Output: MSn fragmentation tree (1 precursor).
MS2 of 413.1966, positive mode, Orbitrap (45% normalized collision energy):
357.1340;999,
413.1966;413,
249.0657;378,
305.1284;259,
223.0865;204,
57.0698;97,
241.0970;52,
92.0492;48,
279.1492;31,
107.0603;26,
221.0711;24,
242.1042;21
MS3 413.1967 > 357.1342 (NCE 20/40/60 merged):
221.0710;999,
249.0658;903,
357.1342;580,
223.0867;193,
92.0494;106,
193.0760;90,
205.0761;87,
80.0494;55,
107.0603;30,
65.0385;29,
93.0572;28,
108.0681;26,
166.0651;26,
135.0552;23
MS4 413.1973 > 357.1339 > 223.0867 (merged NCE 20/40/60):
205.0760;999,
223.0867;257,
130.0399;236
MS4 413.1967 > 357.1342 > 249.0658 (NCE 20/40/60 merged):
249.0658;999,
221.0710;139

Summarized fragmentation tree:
C25H25N4O2+ -(C4H8)-> C21H17N4O2+ -(C7H6N2O)-> C14H11N2O+
C25H25N4O2+ -(C4H8)-> C21H17N4O2+ -(C6H8N2)-> C15H9N2O2+
ADDUCT	[M+H]+
FORMULA	C25H24N4O2
SMILES	CC(C)Cn1c(=O)c(-c2ccc(C(=O)NCc3ccncc3)cc2)nc2ccccc21
NAME	4-[4-(2-METHYLPROPYL)-3-OXO-3,4-DIHYDROQUINOXALIN-2-YL]-N-[(PYRIDIN-4-YL)METHYL]BENZAMIDE
